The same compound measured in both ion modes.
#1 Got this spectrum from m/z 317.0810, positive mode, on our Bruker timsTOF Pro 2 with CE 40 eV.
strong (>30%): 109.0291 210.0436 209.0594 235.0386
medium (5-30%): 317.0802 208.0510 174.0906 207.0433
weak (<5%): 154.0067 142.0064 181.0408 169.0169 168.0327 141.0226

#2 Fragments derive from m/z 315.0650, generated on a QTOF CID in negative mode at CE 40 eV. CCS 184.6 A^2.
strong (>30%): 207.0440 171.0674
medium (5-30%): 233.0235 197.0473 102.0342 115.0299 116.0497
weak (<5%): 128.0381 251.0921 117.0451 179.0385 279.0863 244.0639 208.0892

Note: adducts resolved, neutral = 316.0737 from 317.0810 as [M+H]+, 316.0723 from 315.0650 as [M-H]-.
{"formula": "C15H13ClN4O2", "fragments": "from the [M-H]- precursor, 251.0921 C14H11N4O-, 233.0235 C10H6ClN4O-, 207.0440 C9H8ClN4-, 197.0473 C10H5N4O-, 171.0674 C9H7N4-", "smiles": "Cc1nc(-c2ccc(NC(=O)c3ccoc3C)cc2Cl)n[nH]1"}
